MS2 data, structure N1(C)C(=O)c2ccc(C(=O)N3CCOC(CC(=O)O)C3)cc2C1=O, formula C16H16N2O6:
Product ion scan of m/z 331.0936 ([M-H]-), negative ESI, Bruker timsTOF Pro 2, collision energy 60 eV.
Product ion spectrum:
Large [above 30% of base peak]: m/z 160.0397 [C9H6NO2-]
Medium [5-30%]: m/z 227.0461 [C12H7N2O3-] / 199.0505 [C11H7N2O2-] / 174.0551 [C10H8NO2-] / 159.0316 / 145.0156
Small [below 5%]: m/z 214.0372
